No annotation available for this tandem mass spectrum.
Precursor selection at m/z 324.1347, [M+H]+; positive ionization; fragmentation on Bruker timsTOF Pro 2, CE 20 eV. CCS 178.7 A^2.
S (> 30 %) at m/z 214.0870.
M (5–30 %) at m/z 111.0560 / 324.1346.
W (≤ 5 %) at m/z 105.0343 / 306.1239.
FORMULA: C18H17N3O3
SMILES: c1(-c2cnc(CCCC(=O)Nc3cnccc3O)o2)ccccc1
